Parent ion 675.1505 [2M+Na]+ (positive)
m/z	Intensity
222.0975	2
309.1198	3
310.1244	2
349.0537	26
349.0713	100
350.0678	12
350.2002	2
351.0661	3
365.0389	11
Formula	C14H13F3N4S
Instrument	Bruker timsTOF Pro 2
Collision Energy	20 eV
Ccs	230.4
